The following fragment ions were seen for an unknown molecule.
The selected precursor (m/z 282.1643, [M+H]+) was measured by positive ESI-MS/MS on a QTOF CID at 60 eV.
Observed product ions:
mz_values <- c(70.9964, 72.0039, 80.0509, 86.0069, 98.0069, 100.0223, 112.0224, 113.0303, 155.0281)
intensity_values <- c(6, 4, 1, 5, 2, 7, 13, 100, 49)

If [M+H]+ is correct, the neutral compound is 282.1643 - 1.0073 = 281.1570 Da.
Taking C14H23N3OS from the 15 candidates at 10 ppm (+3.0 ppm error, RDBE 5).
Assign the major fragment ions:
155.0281 C6H7N2OS+, loss of C8H17N
113.0303 C5H7NS+, loss of C9H17N2O
112.0224 C5H6NS+, loss of C9H18N2O
100.0223 C4H6NS+, loss of C10H18N2O
86.0069 C3H4NS+, loss of C11H20N2O
This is 3-cyclopropyl-1-[(2-methyl-1,3-thiazol-5-yl)methyl]-3-(3-methylbutan-2-yl)urea (C14H23N3OS): Cc1ncc(CNC(=O)N(C2CC2)C(C)C(C)C)s1
